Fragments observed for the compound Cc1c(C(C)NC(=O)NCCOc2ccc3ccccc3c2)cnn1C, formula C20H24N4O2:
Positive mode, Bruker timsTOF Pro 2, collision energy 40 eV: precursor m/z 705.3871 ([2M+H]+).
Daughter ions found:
[97.0760   100 <C5H9N2+> | 123.0891   9 | 123.0932   41 <C7H11N2+> | 166.0964   12 <C8H12N3O+> | 257.1315   12]
